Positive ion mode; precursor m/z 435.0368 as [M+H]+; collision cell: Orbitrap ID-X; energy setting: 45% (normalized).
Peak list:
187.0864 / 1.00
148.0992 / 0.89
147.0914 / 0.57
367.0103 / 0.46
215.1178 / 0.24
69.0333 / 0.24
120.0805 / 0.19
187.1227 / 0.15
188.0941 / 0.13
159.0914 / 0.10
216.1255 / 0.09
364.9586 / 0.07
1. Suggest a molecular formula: C19H19BrN2O3S
2. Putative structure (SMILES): O=C(C1CC1)N1CCCc2ccc(NS(=O)(=O)c3ccc(Br)cc3)cc21
